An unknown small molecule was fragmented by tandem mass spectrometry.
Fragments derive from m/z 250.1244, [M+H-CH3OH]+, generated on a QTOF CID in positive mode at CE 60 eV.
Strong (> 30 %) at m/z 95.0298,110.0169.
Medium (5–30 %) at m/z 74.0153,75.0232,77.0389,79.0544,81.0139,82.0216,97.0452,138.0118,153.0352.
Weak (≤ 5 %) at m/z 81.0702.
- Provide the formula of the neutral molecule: C15H20FNO3
- Structural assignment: COCC1(CCNC(=O)c2cc(F)ccc2OC)CC1
